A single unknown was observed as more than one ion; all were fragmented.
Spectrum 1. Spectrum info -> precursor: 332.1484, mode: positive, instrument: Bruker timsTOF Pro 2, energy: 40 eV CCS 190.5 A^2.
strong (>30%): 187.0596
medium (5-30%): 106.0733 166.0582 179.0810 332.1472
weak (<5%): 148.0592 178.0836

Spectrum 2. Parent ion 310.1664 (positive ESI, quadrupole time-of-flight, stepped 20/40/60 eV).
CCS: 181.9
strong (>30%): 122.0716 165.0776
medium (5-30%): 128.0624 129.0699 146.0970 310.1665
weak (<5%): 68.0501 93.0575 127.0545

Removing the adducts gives 309.1592 from 332.1484 as [M+Na]+; 309.1591 from 310.1664 as [M+H]+.
Deduce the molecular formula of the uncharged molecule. C17H19N5O. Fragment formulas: from the [M+Na]+ precursor, 187.0596 C7H8N4NaO+, 148.0592 C4H7N5Na+. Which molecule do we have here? 3-phenyl-N-({5H,6H,7H-pyrrolo[2,1-c][1,2,4]triazol-3-yl}methyl)-2,5-dihydro-1H-pyrrole-1-carboxamide. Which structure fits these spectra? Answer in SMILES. C1CCc2nnc(CNC(=O)N3CC=C(c4ccccc4)C3)n21.
